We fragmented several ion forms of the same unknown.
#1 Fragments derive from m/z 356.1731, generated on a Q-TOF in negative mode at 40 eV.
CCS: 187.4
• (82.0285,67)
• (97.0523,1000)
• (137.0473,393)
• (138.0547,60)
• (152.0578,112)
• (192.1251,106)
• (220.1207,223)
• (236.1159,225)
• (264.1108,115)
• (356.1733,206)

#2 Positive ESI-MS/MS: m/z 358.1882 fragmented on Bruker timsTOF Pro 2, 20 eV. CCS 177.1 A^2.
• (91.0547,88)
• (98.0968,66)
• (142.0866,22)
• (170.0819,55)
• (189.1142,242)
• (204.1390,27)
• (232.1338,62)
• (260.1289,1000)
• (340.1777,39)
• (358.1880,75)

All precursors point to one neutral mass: 357.1804 from 356.1731 as [M-H]-, 357.1809 from 358.1882 as [M+H]+.
1. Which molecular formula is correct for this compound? C18H23N5O3
2. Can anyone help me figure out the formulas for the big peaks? from the [M+H]+ precursor, 260.1289 C15H18NO3+, 232.1338 C14H18NO2+, 170.0819 C8H12NO3+, 98.0968 C6H12N+, 91.0547 C7H7+
3. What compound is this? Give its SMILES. Cn1ncnc1NC(=O)CN1CCCCC(OCc2ccccc2)C1=O
